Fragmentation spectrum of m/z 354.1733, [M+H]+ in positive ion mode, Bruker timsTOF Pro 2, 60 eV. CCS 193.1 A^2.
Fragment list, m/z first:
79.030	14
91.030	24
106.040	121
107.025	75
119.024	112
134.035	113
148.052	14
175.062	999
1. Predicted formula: C19H20FN5O
2. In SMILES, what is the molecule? Cc1nc2ccc(NC(=O)N3CCC(C)(c4cccc(F)c4)C3)cn2n1
